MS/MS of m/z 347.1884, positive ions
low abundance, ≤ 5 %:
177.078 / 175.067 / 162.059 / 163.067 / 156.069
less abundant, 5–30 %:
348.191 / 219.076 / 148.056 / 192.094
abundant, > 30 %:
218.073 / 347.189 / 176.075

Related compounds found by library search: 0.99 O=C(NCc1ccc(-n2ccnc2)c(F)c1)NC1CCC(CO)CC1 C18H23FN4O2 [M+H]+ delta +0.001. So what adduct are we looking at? [M+H]+. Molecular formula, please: C18H23FN4O2. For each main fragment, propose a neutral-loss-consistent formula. 218.073 C11H9FN3O+; 192.094 C10H11FN3+; 176.075 C10H9FN2+. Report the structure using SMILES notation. C1(NC(=O)NCc2ccc(-n3ccnc3)c(F)c2)CCCCC1OC. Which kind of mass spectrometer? Bruker timsTOF Pro 2. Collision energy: stepped 20/40/60 eV. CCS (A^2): 195.3.
